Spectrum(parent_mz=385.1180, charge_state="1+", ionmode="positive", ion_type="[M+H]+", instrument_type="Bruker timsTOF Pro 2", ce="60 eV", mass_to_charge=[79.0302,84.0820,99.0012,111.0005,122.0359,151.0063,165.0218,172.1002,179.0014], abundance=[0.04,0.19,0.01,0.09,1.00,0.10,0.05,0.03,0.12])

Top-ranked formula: C18H17ClN6O2. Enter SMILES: O=C(Nc1cccnn1)N1CCCC(c2nc(-c3ccc(Cl)cc3)no2)C1.
